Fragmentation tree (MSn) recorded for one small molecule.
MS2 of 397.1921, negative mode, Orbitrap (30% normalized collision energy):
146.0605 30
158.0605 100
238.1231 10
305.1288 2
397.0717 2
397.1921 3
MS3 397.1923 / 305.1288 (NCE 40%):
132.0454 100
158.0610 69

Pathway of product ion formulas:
C26H25N2O2-, minus C7H8 gives C19H17N2O2-
{"adduct": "[M-H]-", "formula": "C26H26N2O2", "smiles": "CC(NC(=O)C(Cc1ccccc1)Cc1ccccc1)c1ccc2c(c1)CC(=O)N2"}
